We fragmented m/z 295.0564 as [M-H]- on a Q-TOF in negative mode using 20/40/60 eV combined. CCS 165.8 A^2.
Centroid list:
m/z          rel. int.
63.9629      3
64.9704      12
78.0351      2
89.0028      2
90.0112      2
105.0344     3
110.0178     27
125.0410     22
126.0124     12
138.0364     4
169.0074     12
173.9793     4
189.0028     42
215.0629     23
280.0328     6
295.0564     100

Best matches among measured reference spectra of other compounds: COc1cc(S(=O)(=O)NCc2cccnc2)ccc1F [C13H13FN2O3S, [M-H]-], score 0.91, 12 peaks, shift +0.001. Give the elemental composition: C13H13FN2O3S. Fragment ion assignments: 189.0028 C7H6FO3S-; 125.0410 C7H6FO-; 110.0178 C6H3FO-. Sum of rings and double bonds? 8. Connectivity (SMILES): COc1cc(S(=O)(=O)NCc2ccncc2)ccc1F.
